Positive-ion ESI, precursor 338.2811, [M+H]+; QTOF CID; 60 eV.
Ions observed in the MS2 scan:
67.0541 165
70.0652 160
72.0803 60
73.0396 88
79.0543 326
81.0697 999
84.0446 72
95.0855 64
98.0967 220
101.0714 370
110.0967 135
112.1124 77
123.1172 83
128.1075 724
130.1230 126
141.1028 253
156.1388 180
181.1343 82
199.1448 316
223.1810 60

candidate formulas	C12H35N9S (+0.6 ppm), C19H35N3O2 (+2.7 ppm), C24H35N (-9.3 ppm); 8 CHNOPSFCl formulas within 10 ppm
formula	C19H35N3O2
groups	tertiary amine, urea, morpholine
smiles	CC1CN(CCCNC(=O)NCC2CCCC3(CC3)C2)CC(C)O1
